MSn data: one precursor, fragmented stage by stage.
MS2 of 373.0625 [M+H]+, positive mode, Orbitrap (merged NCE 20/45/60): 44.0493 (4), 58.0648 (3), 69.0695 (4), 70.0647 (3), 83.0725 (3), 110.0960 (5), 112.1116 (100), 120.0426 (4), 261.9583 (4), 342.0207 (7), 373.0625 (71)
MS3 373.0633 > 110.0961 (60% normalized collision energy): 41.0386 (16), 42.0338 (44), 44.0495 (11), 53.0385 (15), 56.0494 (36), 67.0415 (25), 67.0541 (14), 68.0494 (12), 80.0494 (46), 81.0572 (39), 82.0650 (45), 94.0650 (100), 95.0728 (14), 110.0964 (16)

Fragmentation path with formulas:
C12H18IN6+ -(C5H6IN5)-> C7H12N+
Which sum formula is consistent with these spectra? C12H17IN6
Identify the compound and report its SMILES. CN1CCC(Cn2nc(I)c3c(N)ncnc32)CC1
